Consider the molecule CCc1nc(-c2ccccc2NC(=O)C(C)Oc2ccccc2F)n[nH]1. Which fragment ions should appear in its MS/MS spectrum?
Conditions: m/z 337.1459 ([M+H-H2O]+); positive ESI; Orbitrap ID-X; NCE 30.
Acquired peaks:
171.079 143 C10H9N3+
225.114 149 C13H13N4+
226.121 999
